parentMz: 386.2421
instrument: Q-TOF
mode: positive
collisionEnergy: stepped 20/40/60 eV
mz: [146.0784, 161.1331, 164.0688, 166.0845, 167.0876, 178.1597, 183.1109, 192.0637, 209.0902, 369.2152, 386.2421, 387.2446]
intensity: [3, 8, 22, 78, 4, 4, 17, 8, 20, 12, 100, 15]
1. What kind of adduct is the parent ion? [M+H]+
2. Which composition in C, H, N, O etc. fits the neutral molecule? C20H30F3N3O
3. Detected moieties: primary amine; urea; benzene ring; piperidine; trifluoromethyl
4. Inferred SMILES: C1CC(C(F)(F)F)C(CN)CN1C(=O)NCCc1cccc(C(C)(C)C)c1
